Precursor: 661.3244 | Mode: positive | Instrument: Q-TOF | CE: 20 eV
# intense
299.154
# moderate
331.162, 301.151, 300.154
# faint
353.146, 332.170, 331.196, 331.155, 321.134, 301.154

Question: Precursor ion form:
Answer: [2M+H]+
Question: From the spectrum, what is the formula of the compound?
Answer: C18H22N2O4
